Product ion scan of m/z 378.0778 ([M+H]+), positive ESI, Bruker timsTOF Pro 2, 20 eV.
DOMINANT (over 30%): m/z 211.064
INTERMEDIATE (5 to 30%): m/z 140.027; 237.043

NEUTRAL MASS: 377.0698
FORMULA: C18H17Cl2N3O2
FRAGMENTS: 140.027 C7H7ClN+
RDBE: 11
GROUPS: lactam, urea, benzene ring, aryl chloride
SMILES: Cc1ccc(Cl)cc1NC(=O)NC1CCN(c2ccccc2Cl)C1=O
